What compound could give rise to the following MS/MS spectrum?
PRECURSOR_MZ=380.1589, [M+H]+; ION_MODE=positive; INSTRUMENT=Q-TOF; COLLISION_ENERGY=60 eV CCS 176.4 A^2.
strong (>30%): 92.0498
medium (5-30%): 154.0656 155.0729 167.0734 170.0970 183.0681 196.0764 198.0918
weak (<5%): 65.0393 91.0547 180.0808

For [M+H]+ the neutral molecule weighs 380.1589 - 1.0073 = 379.1516.
Accurate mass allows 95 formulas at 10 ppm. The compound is C19H20F3N3O2 (+2.3 ppm, 10 rings plus double bonds).
Interpretation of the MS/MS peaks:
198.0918 C13H12NO+, loss of C6H9F3N2O
183.0681 C12H9NO+, loss of C7H12F3N2O
170.0970 C12H12N+, loss of C7H9F3N2O2
167.0734 C12H9N+, loss of C7H12F3N2O2
155.0729 C11H9N+, loss of C8H12F3N2O2
154.0656 C11H8N+, loss of C8H13F3N2O2
92.0498 C6H6N+, loss of C13H15F3N2O2
Our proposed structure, C(c1ccccc1OCc1cccnc1)N1CCN(CC(F)(F)F)C(=O)C1, matches the formula C19H20F3N3O2.
